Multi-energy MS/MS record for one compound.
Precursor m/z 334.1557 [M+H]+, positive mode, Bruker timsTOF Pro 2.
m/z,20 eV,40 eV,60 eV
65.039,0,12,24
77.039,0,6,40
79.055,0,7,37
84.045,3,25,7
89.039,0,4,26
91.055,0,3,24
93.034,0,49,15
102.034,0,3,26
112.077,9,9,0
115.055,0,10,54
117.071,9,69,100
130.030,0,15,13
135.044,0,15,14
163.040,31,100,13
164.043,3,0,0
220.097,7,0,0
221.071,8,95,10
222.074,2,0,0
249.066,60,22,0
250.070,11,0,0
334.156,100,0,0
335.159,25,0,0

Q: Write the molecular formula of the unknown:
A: C20H19N3O2
Q: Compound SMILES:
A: CCN(C(=O)c1nn(-c2ccccc2)c(=O)c2ccccc12)C1CC1
